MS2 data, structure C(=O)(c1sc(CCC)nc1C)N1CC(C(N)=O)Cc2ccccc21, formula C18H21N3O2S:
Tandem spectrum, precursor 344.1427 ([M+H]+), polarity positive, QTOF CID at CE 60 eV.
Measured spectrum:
| m/e | rel_int | Annotation |
| :-: | :-: | :-: |
| 140.053 | 100 | C7H10NS+ |
| 70.996 | 64 |  |
| 130.066 | 32 | C9H8N+ |
| 132.081 | 31 | C9H10N+ |
| 132.045 | 20 | C8H6NO+ |
| 117.058 | 20 | C8H7N+ |
| 168.049 | 19 | C8H10NOS+ |
| 115.055 | 17 | C9H7+ |
| 142.067 | 16 |  |
| 87.027 | 14 |  |
| 113.030 | 12 | C5H7NS+ |
| 112.022 | 9 | C5H6NS+ |
| 160.076 | 7 | C10H10NO+ |
| 158.061 | 6 | C10H8NO+ |
| 70.066 | 5 | C4H8N+ |
| 106.066 | 4 | C7H8N+ |
CCS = 177.6
